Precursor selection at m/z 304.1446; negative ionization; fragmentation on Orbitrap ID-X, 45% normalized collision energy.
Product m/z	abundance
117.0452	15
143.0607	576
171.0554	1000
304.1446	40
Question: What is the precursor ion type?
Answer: [M-H]-
Question: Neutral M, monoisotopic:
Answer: 305.1528
Question: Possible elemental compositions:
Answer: C12H16FN9 (+2.0 ppm), C8H21F2N5O5 (+2.6 ppm), C19H19N3O (-3.1 ppm); 11 CHNOPSFCl formulas within 5 ppm
Question: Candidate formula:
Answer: C19H19N3O
Question: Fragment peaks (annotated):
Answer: 171.0554 C10H7N2O-, 143.0607 C9H7N2-
Question: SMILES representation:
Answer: Cc1cccc(N2CC(c3nc4ccccc4[nH]3)CC2=O)c1C
